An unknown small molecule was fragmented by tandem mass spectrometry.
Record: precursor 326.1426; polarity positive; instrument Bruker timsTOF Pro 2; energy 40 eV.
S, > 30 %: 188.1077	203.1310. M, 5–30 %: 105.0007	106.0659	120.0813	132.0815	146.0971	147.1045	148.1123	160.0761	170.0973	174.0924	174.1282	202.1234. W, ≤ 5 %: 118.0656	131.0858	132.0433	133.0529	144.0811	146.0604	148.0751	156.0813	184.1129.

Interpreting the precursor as [M+H]+ gives M = 326.1426 - 1.0073, i.e. 325.1353 Da.
10 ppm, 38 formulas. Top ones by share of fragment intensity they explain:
C15H21FN3O2P -0.7 ppm, 100%
C14H17F2N5O2 +0.9 ppm, 100%
C16H23NO4S +1.7 ppm, 100%
C14H20FN5OS -6.0 ppm, 100%
C12H19N7O2S +9.9 ppm, 100%
C16H23NO4S and C14H17F2N5O2 tie on the fragments. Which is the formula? C16H23NO4S (+1.7 ppm, RDBE 6).
Consistent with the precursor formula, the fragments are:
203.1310 C13H17NO+, loss of C3H7O3S
188.1077 C12H14NO+, loss of C4H10O3S
146.0971 C10H12N+, loss of C6H12O4S
132.0815 C9H10N+, loss of C7H14O4S
106.0659 C7H8N+, loss of C9H16O4S
Possible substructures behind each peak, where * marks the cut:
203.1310 *C(C)C(=O)N1c2ccccc2CCC1C
146.0971 *N1c2ccccc2CCC1C
132.0815 *C1CCc2ccccc2N1*
The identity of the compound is CC(O)CS(=O)(=O)C(C)C(=O)N1c2ccccc2CCC1C, formula C16H23NO4S.
